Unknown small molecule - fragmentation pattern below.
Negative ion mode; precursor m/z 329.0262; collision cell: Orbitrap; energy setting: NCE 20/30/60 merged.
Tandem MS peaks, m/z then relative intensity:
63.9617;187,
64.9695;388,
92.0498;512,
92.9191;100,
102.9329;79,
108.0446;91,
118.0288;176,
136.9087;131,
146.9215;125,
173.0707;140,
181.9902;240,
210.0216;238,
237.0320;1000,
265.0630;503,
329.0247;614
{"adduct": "[M-H]-", "formula": "C12H14N2O5S2", "smiles": "O=C1CCS(=O)(=O)N1c1ccc(S(=O)(=O)NC2CC2)cc1"}
